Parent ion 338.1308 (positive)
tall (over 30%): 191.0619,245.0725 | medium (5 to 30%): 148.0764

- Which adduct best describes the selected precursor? [M+H]+
- what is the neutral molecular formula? C19H16FN3O2
- Precursor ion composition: C19H17FN3O2+
- Major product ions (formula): 245.0725 C13H10FN2O2+, 191.0619 C10H8FN2O+
- Output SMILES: O=C(CCn1nc(-c2ccc(F)cc2)ccc1=O)Nc1ccccc1
- Which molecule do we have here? 3-[3-(4-fluorophenyl)-6-oxo-1,6-dihydropyridazin-1-yl]-N-phenylpropanamide
- MS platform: Bruker timsTOF Pro 2
- Collision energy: 20 eV
- CCS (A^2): 183.1
